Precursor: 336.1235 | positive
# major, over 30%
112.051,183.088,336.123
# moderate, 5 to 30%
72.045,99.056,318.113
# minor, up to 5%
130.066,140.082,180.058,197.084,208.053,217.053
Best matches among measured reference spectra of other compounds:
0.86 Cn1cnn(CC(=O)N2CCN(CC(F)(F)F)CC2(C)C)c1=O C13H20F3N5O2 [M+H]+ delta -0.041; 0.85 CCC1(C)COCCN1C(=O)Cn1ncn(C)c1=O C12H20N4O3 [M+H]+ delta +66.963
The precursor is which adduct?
[M+H]+
neutral_monoisotopic_mass:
335.1149
Formula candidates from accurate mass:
C15H18ClN5O2 (+3.9 ppm), C14H18N5O3P (+4.5 ppm), C10H23FNO8P (+5.0 ppm), C21H18FNS (+5.4 ppm), C8H14F5N7O2 (+9.9 ppm); 68 CHNOPSFCl formulas within 10 ppm
Suggest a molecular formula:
C15H18ClN5O2
Interpreted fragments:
318.113 C15H17ClN5O+; 183.088 C7H11N4O2+; 112.051 C4H6N3O+; 99.056 C4H7N2O+; 72.045 C3H6NO+
Losses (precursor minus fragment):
H2O (water) to 318.113
Predicted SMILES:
Cn1cnn(CC(=O)N2CCNCC2c2cccc(Cl)c2)c1=O
Instrument:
Bruker timsTOF Pro 2
Collision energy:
20/40/60 eV combined
Collision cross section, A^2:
181.3
